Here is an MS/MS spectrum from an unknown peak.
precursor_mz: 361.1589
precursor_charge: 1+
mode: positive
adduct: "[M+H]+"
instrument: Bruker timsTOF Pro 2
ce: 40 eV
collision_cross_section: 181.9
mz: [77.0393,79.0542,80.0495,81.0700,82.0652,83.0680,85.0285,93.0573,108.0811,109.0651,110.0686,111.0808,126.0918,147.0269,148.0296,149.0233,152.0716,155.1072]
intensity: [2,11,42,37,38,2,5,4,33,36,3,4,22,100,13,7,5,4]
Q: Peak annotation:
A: 147.0269 C9H7S+, 109.0651 C7H9O+, 82.0652 C5H8N+, 81.0700 C6H9+, 80.0495 C5H6N+
Q: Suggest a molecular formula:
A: C19H24N2O3S
Q: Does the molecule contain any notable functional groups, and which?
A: urea, benzene ring, thiophene
Q: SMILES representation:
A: CCOC1CC(NC(=O)NCc2csc3ccccc23)C12CCCO2
